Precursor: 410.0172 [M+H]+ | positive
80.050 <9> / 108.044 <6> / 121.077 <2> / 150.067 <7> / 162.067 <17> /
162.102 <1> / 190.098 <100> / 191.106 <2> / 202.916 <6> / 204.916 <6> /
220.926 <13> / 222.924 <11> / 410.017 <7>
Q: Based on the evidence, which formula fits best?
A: C16H16BrN3O3S
Q: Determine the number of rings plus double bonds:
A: 10
Q: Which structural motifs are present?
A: sulfone, nitrile, benzene ring, aryl bromide
Q: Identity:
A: 1-{3-[2-(4-bromobenzenesulfonyl)propan-2-yl]-1,2,4-oxadiazol-5-yl}cyclobutane-1-carbonitrile
Q: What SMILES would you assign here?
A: CC(C)(c1noc(C2(C#N)CCC2)n1)S(=O)(=O)c1ccc(Br)cc1
Q: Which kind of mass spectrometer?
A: Bruker timsTOF Pro 2
Q: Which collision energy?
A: 20 eV
Q: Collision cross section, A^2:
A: 186.4
